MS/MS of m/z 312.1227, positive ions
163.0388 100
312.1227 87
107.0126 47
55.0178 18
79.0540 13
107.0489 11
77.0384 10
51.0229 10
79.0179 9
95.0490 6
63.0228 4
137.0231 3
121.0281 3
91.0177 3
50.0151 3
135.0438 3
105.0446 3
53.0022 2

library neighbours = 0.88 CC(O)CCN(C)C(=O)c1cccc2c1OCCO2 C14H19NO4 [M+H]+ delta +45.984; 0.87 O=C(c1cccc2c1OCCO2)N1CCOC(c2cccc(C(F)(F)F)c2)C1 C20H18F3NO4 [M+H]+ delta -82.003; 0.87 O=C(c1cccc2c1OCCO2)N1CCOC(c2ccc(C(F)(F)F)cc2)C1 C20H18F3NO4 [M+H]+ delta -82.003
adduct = [M+H-H2O]+
neutral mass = 329.1263
candidate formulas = C18H19NO5 (-1.0 ppm), C13H19F4NO4 (+2.9 ppm), C8H21Cl2N9O (+4.2 ppm); 24 CHNOPSFCl formulas within 5 ppm
formula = C18H19NO5
fragments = 163.0388 C9H7O3+; 107.0126 C6H3O2+; 55.0178 C3H3O+
smiles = O=C(NCC1(O)CCCc2occc21)c1cccc2c1OCCO2
instrument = Orbitrap ID-X, MSn scans merged into one pseudo-MS2
collision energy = stepped or merged NCE 15/20/30/40/60
